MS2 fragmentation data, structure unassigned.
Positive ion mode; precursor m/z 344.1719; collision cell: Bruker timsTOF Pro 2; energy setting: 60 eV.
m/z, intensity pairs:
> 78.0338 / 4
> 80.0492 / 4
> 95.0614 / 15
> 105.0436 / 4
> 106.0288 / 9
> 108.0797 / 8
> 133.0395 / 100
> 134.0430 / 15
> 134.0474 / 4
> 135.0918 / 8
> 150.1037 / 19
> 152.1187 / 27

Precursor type [M+H]+; M(neutral) = 344.1719 - 1.0073 = 343.1646 Da.
41 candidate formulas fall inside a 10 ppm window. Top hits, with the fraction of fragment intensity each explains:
C17H21N5O3 +0.5 ppm, 100%
C15H23F2N5S +1.2 ppm, 100%
C14H22FN5O4 -2.8 ppm, 100%
C11H22N9O2P +3.5 ppm, 100%
C15H26N3O4P -4.3 ppm, 100%
Tied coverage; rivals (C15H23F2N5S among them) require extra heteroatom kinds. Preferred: C17H21N5O3, +0.5 ppm, RDBE 10.
Consistent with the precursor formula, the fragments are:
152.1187 C8H14N3+, loss of C9H8N2O3
150.1037 C8H12N3+, loss of C9H10N2O3
135.0918 C8H11N2+, loss of C9H11N3O3
133.0395 C7H5N2O+, loss of C10H17N3O2
108.0797 C7H10N+, loss of C10H12N4O3
106.0288 C6H4NO+, loss of C11H18N4O2
95.0614 C5H7N2+, loss of C12H15N3O3
80.0492 C5H6N+, loss of C12H16N4O3
78.0338 C5H4N+, loss of C12H18N4O3
Q: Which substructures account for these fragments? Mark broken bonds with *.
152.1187 *N1CCC(c2c[nH]cn2)CC1
150.1037 *N1CCC(c2c[nH]cn2)CC1
135.0918 *CCC(CC*)c1c[nH]cn1
78.0338 *c1cccc(*)n1
Structure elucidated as C(=O)(Cc1cccc(NC(=O)N2CCC(c3c[nH]cn3)CC2)n1)OC; its formula is C17H21N5O3.
